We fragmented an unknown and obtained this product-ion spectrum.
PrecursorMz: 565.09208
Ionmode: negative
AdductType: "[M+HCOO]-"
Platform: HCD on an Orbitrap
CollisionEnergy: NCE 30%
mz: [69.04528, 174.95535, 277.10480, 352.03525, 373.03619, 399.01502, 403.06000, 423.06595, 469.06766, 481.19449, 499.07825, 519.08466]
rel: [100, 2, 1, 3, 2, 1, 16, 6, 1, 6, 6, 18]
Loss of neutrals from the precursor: CH2O2 (formic acid from the adduct) to 519.08466
Based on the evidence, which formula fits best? C21H18ClF5N4O4
Anyone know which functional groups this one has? amide, alcohol, benzene ring, trifluoromethyl, aryl fluoride, aryl chloride
Which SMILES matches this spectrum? CCn1c(CO)nn(-c2cc(OC(C)C(F)(F)F)c(C(=O)Nc3c(F)cccc3Cl)cc2F)c1=O
